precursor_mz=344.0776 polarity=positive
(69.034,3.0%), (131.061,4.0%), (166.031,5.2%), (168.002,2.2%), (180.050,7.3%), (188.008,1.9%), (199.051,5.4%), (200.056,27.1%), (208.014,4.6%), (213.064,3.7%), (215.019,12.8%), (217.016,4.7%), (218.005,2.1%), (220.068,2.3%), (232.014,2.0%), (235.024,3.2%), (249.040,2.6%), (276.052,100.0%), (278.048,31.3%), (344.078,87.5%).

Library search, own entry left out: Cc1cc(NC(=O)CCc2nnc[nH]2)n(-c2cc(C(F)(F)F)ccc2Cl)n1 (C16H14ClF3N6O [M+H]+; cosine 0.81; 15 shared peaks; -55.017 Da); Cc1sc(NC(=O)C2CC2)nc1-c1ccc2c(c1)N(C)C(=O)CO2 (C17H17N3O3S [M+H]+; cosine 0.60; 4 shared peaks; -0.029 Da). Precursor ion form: [M+H]+. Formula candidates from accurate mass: C15H13ClF3N3O (+1.2 ppm), C9H17F4NO6S (-2.8 ppm), C9H16F2N5O3PS (+6.9 ppm), C11H22NO5PS2 (+7.6 ppm); 93 CHNOPSFCl formulas within 10 ppm. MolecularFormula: C15H13ClF3N3O. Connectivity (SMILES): FC(F)(F)c1ccc(Cl)c(-n2nc(C)cc2NC(=O)C2CC2)c1. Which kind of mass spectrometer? Bruker timsTOF Pro 2. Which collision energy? stepped 20/40/60 eV. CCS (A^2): 174.3.
